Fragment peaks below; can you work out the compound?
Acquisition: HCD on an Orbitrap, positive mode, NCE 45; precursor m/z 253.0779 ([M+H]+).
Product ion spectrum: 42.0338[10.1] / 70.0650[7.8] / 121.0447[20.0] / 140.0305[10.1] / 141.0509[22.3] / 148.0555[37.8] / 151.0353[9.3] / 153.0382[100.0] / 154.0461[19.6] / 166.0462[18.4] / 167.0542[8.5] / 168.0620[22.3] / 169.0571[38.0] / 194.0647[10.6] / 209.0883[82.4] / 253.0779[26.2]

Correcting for [M+H]+, the parent compound comes out at 253.0779 - 1.0073 = 252.0706 Da.
10 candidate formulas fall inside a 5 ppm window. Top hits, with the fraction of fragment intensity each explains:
C12H10F2N2O2 -1.6 ppm, 100%
C7H11ClF2N6 +1.8 ppm, 18%
C15H9FN2O +2.9 ppm, 18%
C7H16N4O2S2 -3.3 ppm, 45%
C13H14FO2P -3.7 ppm, 25%
Chosen: C12H10F2N2O2. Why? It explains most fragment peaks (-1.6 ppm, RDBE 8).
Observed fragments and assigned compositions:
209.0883 C11H11F2N2+, loss of carbon dioxide (CO2)
194.0647 C10H8F2N2+, loss of C2H3O2
Suggested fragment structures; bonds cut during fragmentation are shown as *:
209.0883 *c1c(C)nn(-c2ccc(F)cc2F)c1C
These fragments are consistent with 1-(2,4-difluorophenyl)-3,5-dimethyl-1H-pyrazole-4-carboxylic acid, C12H10F2N2O2 (Cc1nn(-c2ccc(F)cc2F)c(C)c1C(=O)O).
